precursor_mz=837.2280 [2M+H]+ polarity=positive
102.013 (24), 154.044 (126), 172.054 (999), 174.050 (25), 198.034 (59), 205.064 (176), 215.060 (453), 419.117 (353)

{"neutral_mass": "418.1087", "formula": "C17H18F4N4O2S", "fragments": "205.064 C10H9F4+, 172.054 C6H10N3OS+", "smiles": "CC(C)(NC(=O)Nc1nnc(C2CCCO2)s1)c1ccc(F)c(C(F)(F)F)c1", "instrument": "Bruker timsTOF Pro 2", "collision_energy": "60 eV", "ccs": "279.9"}
